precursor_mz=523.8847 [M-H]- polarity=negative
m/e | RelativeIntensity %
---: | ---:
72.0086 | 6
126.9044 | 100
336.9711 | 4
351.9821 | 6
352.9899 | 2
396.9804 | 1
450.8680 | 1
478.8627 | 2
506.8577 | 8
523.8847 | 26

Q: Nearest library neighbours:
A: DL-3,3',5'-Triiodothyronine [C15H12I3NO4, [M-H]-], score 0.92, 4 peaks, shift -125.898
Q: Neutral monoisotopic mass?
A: 524.8934
Q: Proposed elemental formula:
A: C15H13I2NO4
Q: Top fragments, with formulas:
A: 506.8577 C15H9I2O4-, 351.9821 C14H11INO2-, 126.9044 I-
Q: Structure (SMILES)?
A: NC(Cc1ccc(Oc2ccc(O)c(I)c2)c(I)c1)C(=O)O
Q: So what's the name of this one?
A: 3,3'-Diiodo-L-thyronine
Q: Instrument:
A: Orbitrap ID-X
Q: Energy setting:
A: stepped or merged NCE 20/30/60
